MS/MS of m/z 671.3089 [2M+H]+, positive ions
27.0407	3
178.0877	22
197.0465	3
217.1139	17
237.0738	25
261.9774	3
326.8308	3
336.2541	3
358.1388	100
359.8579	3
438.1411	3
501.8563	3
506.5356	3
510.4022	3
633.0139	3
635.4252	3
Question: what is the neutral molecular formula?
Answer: C21H21NO3
Question: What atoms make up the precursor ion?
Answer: C42H43N2O6+
Question: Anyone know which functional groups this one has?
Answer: carboxylic acid, amide, benzene ring
Question: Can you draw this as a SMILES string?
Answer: O=C(O)C1CCN(C(=O)Cc2ccc3c(c2)CCC3)c2ccccc21
Question: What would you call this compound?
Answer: 1-[2-(2,3-dihydro-1H-inden-5-yl)acetyl]-1,2,3,4-tetrahydroquinoline-4-carboxylic acid
Question: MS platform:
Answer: Bruker timsTOF Pro 2
Question: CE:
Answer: 60 eV
Question: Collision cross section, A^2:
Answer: 241.1
